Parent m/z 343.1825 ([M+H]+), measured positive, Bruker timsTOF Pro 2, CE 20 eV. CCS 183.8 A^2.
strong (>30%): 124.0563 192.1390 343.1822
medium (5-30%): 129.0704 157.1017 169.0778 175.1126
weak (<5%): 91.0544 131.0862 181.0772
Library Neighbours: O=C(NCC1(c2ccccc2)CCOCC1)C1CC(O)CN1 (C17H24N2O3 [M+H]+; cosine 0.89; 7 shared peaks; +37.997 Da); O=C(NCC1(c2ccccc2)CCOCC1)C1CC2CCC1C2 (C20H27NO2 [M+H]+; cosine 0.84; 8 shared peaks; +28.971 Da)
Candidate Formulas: C14H29Cl2FN4 (-0.3 ppm), C20H23FN2O2 (+2.5 ppm), C12H22N8O4 (-3.4 ppm), C18H22F4N2 (+9.7 ppm); 45 CHNOPSFCl formulas within 10 ppm
Formula: C20H23FN2O2
Rdbe: 10
Smiles: O=C(CNc1ccccc1F)NCC1(c2ccccc2)CCOCC1
